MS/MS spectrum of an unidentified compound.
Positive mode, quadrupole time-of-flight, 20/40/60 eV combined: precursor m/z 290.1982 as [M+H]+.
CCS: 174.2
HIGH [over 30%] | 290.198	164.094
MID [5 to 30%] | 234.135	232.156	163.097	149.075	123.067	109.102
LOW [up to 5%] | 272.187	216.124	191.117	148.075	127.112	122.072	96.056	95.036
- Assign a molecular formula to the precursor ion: C15H24N5O+
- Assign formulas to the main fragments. 272.187 C15H22N5+; 234.135 C11H16N5O+; 232.156 C12H18N5+; 164.094 C7H10N5+; 109.102 C8H13+
- Based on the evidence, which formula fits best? C15H23N5O
- Unsaturation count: 7
- Annotation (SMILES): CCc1cc(NC2CC(C)(C)OC2(C)C)n2ncnc2n1
